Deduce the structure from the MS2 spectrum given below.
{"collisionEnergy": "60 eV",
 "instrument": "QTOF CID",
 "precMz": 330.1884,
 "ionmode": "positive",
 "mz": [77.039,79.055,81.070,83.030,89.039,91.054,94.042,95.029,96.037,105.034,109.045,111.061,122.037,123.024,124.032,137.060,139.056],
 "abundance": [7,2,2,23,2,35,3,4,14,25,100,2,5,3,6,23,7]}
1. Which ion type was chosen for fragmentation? [M+H]+
2. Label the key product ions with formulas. 139.056 C8H8FO+, 137.060 C8H9O2+, 109.045 C7H6F+, 105.034 C7H5O+, 91.054 C7H7+
3. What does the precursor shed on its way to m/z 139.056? C9H18FNO2
4. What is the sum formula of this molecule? C17H25F2NO3
5. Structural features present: alcohol, methoxy, tertiary amine, benzene ring
6. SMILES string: COc1cccc(CN2CCC(O)CC(C)(C)C2)c1OC(F)F
